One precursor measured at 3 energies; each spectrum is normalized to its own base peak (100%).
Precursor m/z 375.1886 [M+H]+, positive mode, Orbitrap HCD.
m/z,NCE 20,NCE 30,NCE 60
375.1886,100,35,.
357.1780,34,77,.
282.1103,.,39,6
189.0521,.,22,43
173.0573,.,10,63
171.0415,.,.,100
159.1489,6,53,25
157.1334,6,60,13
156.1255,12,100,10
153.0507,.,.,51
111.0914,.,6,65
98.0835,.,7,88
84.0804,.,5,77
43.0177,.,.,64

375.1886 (C18H26F3N2O3+) dominates at low energy and 171.0415 (C9H6F3+) at high energy.
fragments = 357.1780 C18H24F3N2O2+, 282.1103 C15H15F3NO+, 189.0521 C9H8F3O+, 173.0573 C9H8F3+, 171.0415 C9H6F3+, 159.1489 C8H19N2O+, 157.1334 C8H17N2O+, 156.1255 C8H16N2O+
formula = C18H25F3N2O3
smiles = O=C(N1CCN(CC(C)O)C(C)C1)C(C)(O)c1ccccc1C(F)(F)F
